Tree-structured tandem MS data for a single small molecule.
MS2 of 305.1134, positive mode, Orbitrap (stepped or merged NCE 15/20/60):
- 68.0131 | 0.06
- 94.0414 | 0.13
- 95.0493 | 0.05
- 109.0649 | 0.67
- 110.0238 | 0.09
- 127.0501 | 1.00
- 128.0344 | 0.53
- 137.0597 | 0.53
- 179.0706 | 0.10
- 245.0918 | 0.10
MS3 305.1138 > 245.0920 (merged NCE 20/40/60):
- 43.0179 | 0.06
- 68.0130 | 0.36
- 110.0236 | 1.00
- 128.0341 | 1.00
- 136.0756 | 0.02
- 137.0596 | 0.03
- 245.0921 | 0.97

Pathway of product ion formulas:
C15H17N2O5+ -(C2H4O2)-> C13H13N2O3+
{"adduct": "[M+H]+", "formula": "C15H16N2O5", "smiles": "COc1cccc(C(CC(=O)O)NC(=O)c2ncoc2C)c1"}
